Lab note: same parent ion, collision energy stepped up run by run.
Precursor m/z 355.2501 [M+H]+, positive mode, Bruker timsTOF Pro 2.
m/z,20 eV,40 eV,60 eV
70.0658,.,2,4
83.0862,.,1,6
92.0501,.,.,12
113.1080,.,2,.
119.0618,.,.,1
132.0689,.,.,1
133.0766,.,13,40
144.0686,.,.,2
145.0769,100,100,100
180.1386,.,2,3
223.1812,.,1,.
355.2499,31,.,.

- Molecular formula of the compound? C21H30N4O
- Connectivity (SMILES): Cc1ccn2c(CN3CCC(NC(=O)C4CCCCC4)CC3)cnc2c1
